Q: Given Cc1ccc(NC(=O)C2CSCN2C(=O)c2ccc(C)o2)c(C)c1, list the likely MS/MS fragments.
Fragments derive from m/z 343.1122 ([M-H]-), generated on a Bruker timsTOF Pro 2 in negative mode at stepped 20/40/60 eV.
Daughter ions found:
major, >30%:
206.065 [C11H12NOS-], 343.113 [C18H19N2O3S-]
moderate, 5-30%:
81.035 [C5H5O-], 84.976 [C3HOS-], 120.083 [C8H10N-], 141.002, 150.056 [C8H8NO2-], 164.035 [C8H6NO3-], 168.013 [C7H6NO2S-], 228.103, 297.125 [C17H17N2O3-]
